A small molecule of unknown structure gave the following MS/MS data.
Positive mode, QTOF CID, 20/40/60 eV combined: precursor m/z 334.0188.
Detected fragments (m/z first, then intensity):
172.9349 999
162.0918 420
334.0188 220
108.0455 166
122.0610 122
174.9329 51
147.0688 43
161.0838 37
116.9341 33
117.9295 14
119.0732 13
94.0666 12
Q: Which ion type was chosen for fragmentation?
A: [M+H]+
Q: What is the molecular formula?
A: C14H12BrN3O2
Q: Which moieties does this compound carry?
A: amide, benzene ring, pyrazole, aryl bromide, alkyne
Q: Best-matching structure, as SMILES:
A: O(CC#C)c1ccc(N(C)C(=O)c2[nH]ncc2Br)cc1
